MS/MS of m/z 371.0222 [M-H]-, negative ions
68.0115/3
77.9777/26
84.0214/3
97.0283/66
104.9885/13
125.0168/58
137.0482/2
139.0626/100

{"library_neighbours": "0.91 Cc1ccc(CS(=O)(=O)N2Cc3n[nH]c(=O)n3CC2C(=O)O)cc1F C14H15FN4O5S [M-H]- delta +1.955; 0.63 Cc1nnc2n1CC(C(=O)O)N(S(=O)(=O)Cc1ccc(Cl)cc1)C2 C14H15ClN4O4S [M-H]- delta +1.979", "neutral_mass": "372.0295", "formula": "C13H13ClN4O5S", "smiles": "O=C(O)C1Cn2c(n[nH]c2=O)CN1S(=O)(=O)Cc1ccccc1Cl", "instrument": "Bruker timsTOF Pro 2", "collision_energy": "60 eV", "ccs": "176.7"}
